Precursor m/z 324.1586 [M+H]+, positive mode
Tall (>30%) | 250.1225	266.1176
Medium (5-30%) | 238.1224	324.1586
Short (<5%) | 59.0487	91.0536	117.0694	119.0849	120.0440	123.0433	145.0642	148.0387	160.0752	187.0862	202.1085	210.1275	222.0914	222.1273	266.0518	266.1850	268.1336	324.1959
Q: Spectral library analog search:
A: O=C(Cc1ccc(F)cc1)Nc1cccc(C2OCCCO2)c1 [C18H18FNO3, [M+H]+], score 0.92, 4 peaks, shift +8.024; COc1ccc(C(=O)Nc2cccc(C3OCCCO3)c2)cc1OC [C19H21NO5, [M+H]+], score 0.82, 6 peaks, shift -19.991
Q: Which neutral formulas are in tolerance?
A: C13H18FN7O2 (+2.2 ppm), C20H21NO3 (-2.5 ppm), C12H23ClFN5O2 (-3.4 ppm); 18 CHNOPSFCl formulas within 5 ppm
Q: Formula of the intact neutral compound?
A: C20H21NO3
Q: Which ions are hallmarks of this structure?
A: 91.0536 = benzyl/tropylium
Q: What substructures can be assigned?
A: amide, benzene ring
Q: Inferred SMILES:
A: O=C(Nc1cccc(C2OCCCO2)c1)C1(c2ccccc2)CC1
Q: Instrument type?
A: Orbitrap ID-X
Q: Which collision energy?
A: 20% (normalized)
